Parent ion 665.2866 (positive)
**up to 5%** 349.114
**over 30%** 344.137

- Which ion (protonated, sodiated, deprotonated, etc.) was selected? [2M+Na]+
- Neutral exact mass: 321.1477
- Formula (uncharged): C19H19N3O2
- What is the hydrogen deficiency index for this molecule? 12
- Which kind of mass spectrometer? Bruker timsTOF Pro 2
- Collision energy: stepped 20/40/60 eV
- CCS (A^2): 249.3
